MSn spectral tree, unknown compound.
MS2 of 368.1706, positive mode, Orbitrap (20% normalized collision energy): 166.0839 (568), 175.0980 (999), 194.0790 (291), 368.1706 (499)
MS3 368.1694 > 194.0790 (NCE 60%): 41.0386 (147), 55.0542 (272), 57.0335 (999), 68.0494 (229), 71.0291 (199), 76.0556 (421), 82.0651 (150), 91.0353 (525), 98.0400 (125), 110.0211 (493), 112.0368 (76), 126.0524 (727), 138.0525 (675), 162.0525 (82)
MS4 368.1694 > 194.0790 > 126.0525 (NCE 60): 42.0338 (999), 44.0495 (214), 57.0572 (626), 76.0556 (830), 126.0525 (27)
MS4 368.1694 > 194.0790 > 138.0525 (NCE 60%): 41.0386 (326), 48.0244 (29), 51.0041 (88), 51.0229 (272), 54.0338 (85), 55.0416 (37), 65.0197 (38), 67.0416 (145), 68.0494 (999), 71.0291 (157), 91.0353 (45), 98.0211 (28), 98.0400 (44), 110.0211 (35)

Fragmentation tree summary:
C17H21F3N5O+ -(C9H10N4)-> C8H11F3NO+ -(C4H4O)-> C4H7F3N+
C17H21F3N5O+ -(C9H10N4)-> C8H11F3NO+ -(C3H4O)-> C5H7F3N+
Adduct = [M+H]+
Formula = C17H20F3N5O
Smiles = Cn1cnc(-c2cccc(NC(=O)C3CCCN(CC(F)(F)F)C3)c2)n1
